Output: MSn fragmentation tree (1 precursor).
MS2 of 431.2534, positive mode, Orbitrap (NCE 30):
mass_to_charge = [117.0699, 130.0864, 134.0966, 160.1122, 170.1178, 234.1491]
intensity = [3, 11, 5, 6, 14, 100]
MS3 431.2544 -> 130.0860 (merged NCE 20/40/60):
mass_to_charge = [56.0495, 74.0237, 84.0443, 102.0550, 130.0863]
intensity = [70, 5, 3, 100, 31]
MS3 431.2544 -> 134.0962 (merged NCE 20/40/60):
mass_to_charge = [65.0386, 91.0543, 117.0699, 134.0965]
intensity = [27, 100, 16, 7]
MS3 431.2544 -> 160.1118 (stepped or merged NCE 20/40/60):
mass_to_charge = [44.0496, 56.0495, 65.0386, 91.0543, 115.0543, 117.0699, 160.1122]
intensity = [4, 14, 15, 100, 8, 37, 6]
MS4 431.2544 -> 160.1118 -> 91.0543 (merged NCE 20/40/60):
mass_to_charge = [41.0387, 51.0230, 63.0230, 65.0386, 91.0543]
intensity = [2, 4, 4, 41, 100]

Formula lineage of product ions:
C24H35N2O5+ -(C18H23NO3)-> C6H12NO2+
C24H35N2O5+ -(C15H23NO5)-> C9H12N+
C24H35N2O5+ -(C13H21NO5)-> C11H14N+ -(C4H7N)-> C7H7+
How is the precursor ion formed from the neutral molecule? [M+H]+. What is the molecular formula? C24H34N2O5. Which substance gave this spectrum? trandolapril. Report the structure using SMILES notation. CCOC(=O)C(CCc1ccccc1)NC(C)C(=O)N1C(C(=O)O)CC2CCCCC21.
